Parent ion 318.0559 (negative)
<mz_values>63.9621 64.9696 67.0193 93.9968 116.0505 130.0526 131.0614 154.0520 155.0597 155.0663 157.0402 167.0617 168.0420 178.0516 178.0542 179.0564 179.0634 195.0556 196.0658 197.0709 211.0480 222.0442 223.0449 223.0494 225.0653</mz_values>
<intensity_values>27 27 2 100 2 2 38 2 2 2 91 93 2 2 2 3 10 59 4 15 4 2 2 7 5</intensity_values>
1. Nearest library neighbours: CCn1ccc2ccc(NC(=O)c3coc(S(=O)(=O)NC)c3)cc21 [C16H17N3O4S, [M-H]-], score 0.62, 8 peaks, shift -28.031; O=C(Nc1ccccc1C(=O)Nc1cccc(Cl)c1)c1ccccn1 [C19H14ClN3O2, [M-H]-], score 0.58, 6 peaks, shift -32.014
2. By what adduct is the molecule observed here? [M-H]-
3. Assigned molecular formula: C14H13N3O4S
4. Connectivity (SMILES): CNS(=O)(=O)c1cc(C(=O)Nc2cccc3[nH]ccc23)co1
5. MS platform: Bruker timsTOF Pro 2
6. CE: 40 eV
7. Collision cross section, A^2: 160.4
